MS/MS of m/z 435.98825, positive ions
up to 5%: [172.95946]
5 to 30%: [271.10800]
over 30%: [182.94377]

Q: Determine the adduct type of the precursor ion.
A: [M+H]+
Q: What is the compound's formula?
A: C18H15BrClN3OS
Q: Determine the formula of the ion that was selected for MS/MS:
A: C18H16BrClN3OS+
Q: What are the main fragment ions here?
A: 182.94377 C7H4BrO+
Q: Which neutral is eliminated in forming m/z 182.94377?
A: C11H12ClN3S
Q: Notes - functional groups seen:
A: amide; benzene ring; piperazine; thiazole; aryl chloride; aryl bromide
Q: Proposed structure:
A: O=C(c1cccc(Br)c1)N1CCN(c2nc3ccc(Cl)cc3s2)CC1
Q: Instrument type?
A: Orbitrap ID-X
Q: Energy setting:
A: 45% (normalized)
